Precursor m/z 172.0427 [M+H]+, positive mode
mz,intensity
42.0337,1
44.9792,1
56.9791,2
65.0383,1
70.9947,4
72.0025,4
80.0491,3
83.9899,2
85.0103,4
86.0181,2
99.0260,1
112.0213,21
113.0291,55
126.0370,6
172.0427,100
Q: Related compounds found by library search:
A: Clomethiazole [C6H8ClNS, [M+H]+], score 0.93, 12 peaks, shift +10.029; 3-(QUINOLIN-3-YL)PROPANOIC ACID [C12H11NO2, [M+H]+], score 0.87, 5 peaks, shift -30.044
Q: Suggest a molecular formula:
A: C7H9NO2S
Q: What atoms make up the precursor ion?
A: C7H10NO2S+
Q: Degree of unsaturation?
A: 4
Q: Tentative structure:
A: Cc1ncsc1CCC(=O)O
Q: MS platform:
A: Orbitrap ID-X
Q: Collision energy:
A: stepped or merged NCE 20/45/60
